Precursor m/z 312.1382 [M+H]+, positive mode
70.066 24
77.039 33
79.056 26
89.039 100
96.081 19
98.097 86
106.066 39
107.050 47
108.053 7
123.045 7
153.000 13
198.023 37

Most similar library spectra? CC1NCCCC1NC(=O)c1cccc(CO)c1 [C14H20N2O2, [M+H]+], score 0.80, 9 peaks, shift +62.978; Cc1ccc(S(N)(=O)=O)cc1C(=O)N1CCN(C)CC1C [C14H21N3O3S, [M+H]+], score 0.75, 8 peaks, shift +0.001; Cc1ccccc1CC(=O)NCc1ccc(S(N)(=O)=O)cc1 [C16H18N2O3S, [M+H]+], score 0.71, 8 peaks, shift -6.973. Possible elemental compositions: C14H21N3O3S (+1.8 ppm), C19H18FNO2 (-4.0 ppm), C13H24Cl2FN3 (-7.1 ppm), C15H22NO4P (+7.3 ppm), C9H19F2N7OS (-9.8 ppm); 34 CHNOPSFCl formulas within 10 ppm. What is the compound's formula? C14H21N3O3S. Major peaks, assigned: 198.023 C8H8NO3S+, 106.066 C7H8N+, 98.097 C6H12N+, 96.081 C6H10N+, 89.039 C7H5+, 79.056 C6H7+, 77.039 C6H5+, 70.066 C4H8N+. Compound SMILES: Cc1ccc(S(N)(=O)=O)cc1C(=O)NC1CCCN(C)C1. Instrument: Bruker timsTOF Pro 2. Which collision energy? 60 eV. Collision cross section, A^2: 202.4.
